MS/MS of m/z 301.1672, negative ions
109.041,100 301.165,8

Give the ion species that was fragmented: [M-H]-. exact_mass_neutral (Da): 302.1743. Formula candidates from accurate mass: C8H24ClFN8O (-0.3 ppm), C16H22N4O2 (+0.7 ppm), C11H25F3N4S (-2.4 ppm), C11H23ClN8 (+3.5 ppm), C11H22F4N4O (+5.0 ppm); 17 CHNOPSFCl formulas within 10 ppm. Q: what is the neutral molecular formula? C16H22N4O2. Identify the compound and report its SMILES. Cc1nn(CC(C)C)c(C)c1CC(=O)Nc1ncccc1O. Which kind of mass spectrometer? Bruker timsTOF Pro 2. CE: 20 eV. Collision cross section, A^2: 176.0.
